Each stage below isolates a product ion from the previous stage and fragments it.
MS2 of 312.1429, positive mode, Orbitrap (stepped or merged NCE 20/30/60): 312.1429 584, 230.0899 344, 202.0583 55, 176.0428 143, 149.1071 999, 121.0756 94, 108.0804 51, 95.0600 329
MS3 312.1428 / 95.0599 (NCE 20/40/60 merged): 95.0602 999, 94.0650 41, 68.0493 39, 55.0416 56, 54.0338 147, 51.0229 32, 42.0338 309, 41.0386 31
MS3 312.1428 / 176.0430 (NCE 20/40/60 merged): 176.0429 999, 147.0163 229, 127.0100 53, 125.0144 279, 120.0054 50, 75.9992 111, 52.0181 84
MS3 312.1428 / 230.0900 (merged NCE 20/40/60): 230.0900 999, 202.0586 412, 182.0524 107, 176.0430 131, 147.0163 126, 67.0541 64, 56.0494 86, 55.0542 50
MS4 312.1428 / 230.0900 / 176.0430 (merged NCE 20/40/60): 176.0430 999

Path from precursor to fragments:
C14H17F3N5+, minus C9H10F3N3 gives C5H7N2+
C14H17F3N5+, minus C8H12N2 gives C6H5F3N3+
C14H17F3N5+, minus C4H6N2 gives C10H11F3N3+, minus C4H6 gives C6H5F3N3+
Question: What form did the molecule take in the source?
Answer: [M+H]+
Question: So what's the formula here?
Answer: C14H16F3N5
Question: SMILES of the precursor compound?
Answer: Cn1cc(C2CCCCN2c2cc(C(F)(F)F)ncn2)cn1
